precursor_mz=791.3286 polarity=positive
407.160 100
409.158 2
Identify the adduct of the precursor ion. [2M+Na]+. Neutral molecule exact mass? 384.1699. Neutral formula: C22H20N6O. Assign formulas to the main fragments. 407.160 C22H20N6NaO+. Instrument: Bruker timsTOF Pro 2. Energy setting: 20 eV. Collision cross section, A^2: 288.7.
